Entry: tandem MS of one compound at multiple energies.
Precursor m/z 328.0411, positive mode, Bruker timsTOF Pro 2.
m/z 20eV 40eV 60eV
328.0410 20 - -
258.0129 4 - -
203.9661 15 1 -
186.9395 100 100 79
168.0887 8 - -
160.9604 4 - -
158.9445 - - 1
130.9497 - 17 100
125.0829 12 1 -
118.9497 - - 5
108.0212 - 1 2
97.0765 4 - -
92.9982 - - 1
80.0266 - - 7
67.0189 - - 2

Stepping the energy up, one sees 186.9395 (C6H4BrO2+) lose its lead to 130.9497 (C4H4Br+).
ADDUCT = [M+H]+
FRAGMENTS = 203.9661 C6H7BrNO2+; 186.9395 C6H4BrO2+; 130.9497 C4H4Br+; 125.0829 C5H9N4+
FORMULA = C11H14BrN5O2
SMILES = CCCC(NC(=O)c1oc(Br)cc1C)c1nnn[nH]1
